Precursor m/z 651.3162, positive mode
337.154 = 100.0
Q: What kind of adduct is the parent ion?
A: [2M+Na]+
Q: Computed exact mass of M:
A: 314.1630
Q: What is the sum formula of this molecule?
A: C18H22N2O3
Q: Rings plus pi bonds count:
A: 9
Q: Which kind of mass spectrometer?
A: Bruker timsTOF Pro 2
Q: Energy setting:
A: 20/40/60 eV combined
Q: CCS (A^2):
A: 240.0
